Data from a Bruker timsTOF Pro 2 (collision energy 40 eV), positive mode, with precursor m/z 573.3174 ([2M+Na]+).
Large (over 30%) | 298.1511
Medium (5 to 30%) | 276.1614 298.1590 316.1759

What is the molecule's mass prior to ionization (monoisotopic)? 275.1634. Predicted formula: C15H21N3O2.
